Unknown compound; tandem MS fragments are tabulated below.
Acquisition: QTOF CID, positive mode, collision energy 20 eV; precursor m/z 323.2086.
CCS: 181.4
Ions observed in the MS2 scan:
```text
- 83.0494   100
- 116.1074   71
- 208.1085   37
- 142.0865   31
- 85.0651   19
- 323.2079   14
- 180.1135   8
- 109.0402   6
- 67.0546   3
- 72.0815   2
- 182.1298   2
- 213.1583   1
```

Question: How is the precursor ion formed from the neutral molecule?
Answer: [M+H]+
Question: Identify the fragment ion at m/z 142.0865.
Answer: C7H12NO2+
Question: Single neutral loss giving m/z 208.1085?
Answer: C6H13NO
Question: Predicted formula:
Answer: C16H26N4O3
Question: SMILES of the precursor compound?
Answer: CN(C(=O)NC(c1nc(C2CC2)no1)C(C)C)C1CCOCC1
